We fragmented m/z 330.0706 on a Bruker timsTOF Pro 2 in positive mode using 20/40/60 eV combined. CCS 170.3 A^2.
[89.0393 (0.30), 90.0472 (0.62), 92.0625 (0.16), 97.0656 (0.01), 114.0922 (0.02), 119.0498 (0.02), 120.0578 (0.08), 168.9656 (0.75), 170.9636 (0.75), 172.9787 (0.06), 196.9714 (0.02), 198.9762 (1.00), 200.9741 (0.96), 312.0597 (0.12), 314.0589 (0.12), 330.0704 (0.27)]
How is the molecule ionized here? [M+H]+. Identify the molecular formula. C14H20BrNO3. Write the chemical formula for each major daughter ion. 312.0597 C14H19BrNO2+, 198.9762 C8H8BrO+, 168.9656 C7H6Br+, 120.0578 C8H8O+, 92.0625 C7H8+, 90.0472 C7H6+, 89.0393 C7H5+. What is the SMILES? COc1ccc(Br)cc1CNCC1(O)CCOCC1.
